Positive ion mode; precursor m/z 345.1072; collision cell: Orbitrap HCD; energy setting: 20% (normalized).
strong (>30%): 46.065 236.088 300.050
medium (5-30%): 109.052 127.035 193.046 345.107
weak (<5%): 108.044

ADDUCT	[M+H]+
PRECURSOR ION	C15H19F2N2O3S+
NEUTRAL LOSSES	C2H7N (dimethylamine or ethylamine) to 300.050
FORMULA	C15H18F2N2O3S
RDBE	7
SMILES	CN(C)C(CNS(=O)(=O)Cc1cc(F)ccc1F)c1ccco1
